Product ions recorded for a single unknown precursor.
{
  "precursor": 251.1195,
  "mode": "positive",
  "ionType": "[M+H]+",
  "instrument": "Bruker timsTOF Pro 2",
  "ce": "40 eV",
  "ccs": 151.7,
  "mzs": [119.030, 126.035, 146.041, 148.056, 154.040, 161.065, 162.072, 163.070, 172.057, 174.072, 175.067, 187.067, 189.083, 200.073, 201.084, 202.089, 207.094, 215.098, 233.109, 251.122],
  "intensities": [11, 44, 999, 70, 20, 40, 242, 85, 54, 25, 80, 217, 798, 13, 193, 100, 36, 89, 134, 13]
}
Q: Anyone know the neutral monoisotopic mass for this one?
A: 250.1118
Q: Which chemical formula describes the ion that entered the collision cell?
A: C13H16FN2O2+
Q: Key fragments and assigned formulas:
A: 233.109 C13H14FN2O+; 215.098 C13H12FN2+; 201.084 C12H10FN2+; 189.083 C11H10FN2+; 187.067 C11H8FN2+; 175.067 C10H8FN2+; 148.056 C9H7FN+; 146.041 C9H5FN+
Q: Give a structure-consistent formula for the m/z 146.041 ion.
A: C9H5FN+
Q: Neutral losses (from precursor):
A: H2O (water) to 233.109, H4O2 (two waters) to 215.098
Q: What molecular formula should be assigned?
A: C13H15FN2O2
Q: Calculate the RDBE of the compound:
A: 7
Q: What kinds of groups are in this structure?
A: alcohol; aniline nitrogen; benzene ring; pyridine; aryl fluoride
Q: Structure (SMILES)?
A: OCCN(CCO)c1ccc2ccc(F)cc2n1
